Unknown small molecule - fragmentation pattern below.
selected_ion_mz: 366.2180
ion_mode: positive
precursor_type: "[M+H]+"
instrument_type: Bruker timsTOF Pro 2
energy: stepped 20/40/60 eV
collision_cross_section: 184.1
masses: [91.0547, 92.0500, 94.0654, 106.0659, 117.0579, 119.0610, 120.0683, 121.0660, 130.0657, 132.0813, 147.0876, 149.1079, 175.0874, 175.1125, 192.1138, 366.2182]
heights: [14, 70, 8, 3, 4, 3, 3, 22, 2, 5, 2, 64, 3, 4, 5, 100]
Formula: C22H27N3O2
Smiles: O=C(NCC1(c2ccccc2OC)CCC1)N(Cc1cccnc1)C1CC1
Name: 1-cyclopropyl-3-{[1-(2-methoxyphenyl)cyclobutyl]methyl}-1-[(pyridin-3-yl)methyl]urea
